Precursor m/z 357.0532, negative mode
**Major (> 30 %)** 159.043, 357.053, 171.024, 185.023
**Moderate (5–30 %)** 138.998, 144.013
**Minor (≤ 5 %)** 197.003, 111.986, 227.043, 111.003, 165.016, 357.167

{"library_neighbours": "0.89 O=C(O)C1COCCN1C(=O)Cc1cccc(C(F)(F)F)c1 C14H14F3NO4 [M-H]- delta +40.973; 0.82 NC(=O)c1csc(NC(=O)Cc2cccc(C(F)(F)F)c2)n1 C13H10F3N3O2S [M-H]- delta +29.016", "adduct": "[M-H]-", "candidate_formulas": "C9H13ClF2N6O5 (+0.2 ppm), C10H17ClFN4O5P (-1.2 ppm), C15H13F3N2O3S (+1.6 ppm), C11H12F2N8S2 (+2.9 ppm), C11H12F5N4O2P (-3.7 ppm); 153 CHNOPSFCl formulas within 10 ppm", "formula": "C15H13F3N2O3S", "fragments": "185.023 C9H4F3O-; 171.024 C6H7N2O2S-; 159.043 C8H6F3-; 144.013 C5H6NO2S-; 138.998 C5H3N2OS-", "smiles": "COC(=O)Cc1csc(NC(=O)Cc2cccc(C(F)(F)F)c2)n1", "instrument": "Bruker timsTOF Pro 2", "collision_energy": "stepped 20/40/60 eV", "ccs": "184.5"}
